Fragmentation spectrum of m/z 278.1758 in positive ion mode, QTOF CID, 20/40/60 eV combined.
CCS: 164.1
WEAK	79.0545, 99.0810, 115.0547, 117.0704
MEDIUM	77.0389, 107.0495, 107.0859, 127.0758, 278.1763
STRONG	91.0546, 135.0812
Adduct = [M+H]+
Formula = C16H23NO3
Smiles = CCOc1ccccc1CNC(=O)C1CCCOC1C
